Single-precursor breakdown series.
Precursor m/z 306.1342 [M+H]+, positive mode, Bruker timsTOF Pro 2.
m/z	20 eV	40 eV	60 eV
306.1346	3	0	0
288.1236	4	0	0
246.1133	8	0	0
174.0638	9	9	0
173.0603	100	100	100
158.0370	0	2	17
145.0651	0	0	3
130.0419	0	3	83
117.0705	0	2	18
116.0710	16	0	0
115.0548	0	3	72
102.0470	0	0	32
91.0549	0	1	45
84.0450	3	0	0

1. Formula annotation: C16H19NO5
2. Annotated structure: CCc1ccc2occ(C(=O)NC(C)(CO)C(=O)OC)c2c1
